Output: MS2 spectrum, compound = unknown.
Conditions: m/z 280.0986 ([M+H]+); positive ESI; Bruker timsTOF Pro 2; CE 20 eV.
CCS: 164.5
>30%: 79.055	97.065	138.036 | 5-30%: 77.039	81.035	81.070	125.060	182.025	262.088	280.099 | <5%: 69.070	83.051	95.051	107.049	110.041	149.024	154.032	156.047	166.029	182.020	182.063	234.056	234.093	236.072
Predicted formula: C14H14FNO4. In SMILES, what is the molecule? O=C(O)c1ccc(NC(=O)C2CC3CCC2O3)c(F)c1. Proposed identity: 3-fluoro-4-{7-oxabicyclo[2.2.1]heptane-2-amido}benzoic acid.
